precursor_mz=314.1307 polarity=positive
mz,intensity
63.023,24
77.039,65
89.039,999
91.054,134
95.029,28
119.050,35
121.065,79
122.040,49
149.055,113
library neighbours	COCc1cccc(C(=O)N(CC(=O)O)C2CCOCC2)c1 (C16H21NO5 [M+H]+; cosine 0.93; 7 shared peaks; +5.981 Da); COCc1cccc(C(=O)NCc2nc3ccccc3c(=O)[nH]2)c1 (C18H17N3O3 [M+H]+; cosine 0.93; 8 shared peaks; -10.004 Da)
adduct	[M+H]+
candidate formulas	C18H20NO2P (+0.8 ppm), C9H18ClF2N7O (+1.5 ppm), C17H16FN3O2 (+2.5 ppm), C9H17F6N3O2 (+3.0 ppm), C14H20FN3O2S (-8.3 ppm); 36 CHNOPSFCl formulas within 10 ppm
formula	C17H16FN3O2
precursor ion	C17H17FN3O2+
smiles	COCc1cccc(C(=O)NCc2nc3cc(F)ccc3[nH]2)c1
name	N-[(5-fluoro-1H-1,3-benzodiazol-2-yl)methyl]-3-(methoxymethyl)benzamide
instrument	Bruker timsTOF Pro 2
collision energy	60 eV
ccs	180.1
